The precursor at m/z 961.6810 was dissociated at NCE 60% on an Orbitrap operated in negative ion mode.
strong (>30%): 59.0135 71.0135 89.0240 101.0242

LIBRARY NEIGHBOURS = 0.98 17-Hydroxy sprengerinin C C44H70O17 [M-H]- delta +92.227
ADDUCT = [M+HCOO]-
NEUTRAL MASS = 916.6851
FORMULA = C51H96O13
DIAGNOSTIC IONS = 59.0135 = acetate or sugar cross-ring ion
CLASS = Polyterpenoids
SMILES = CC(C)=CCCC(C)(O)CCCC(C)(O)CCCC(C)(O)CCCC(C)(O)CCCC(C)(O)CCCC(C)(O)C(O)CCC(C)=CCCC(C)=CCOC1OC(CO)C(O)C(O)C1O
